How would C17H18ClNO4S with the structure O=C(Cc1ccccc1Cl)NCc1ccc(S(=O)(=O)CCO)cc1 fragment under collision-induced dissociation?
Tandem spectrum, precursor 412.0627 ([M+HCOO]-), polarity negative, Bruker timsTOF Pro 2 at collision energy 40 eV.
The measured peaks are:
strong (>30%): 125.0165 [C7H6Cl-] 210.0232 [C9H8NO3S-]
medium (5-30%): 63.9615 [O2S-]
weak (<5%): 336.0486 [C16H15ClNO3S-] 131.0392 [C8H5NO-]
CCS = 187.1
